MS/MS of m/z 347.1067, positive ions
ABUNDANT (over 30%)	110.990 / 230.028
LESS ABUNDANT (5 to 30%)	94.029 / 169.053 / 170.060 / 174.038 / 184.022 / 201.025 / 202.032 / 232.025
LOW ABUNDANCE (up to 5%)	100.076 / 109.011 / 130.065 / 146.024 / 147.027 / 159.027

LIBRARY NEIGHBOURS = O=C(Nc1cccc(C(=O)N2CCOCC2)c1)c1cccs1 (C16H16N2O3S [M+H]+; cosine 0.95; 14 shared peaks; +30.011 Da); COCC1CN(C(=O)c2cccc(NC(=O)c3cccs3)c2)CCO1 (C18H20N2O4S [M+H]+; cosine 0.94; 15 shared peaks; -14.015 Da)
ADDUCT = [M+H]+
FORMULA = C17H18N2O4S
FRAGMENTS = 230.028 C12H8NO2S+; 202.032 C11H8NOS+; 201.025 C11H7NOS+; 184.022 C11H6NS+; 174.038 C10H8NS+; 170.060 C11H8NO+; 110.990 C5H3OS+; 94.029 C5H4NO+
SMILES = COC(=O)CCCNC(=O)c1cccc(NC(=O)c2cccs2)c1
NAME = methyl 4-{[3-(thiophene-2-amido)phenyl]formamido}butanoate
INSTRUMENT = Bruker timsTOF Pro 2
COLLISION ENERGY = 40 eV
CCS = 187.3
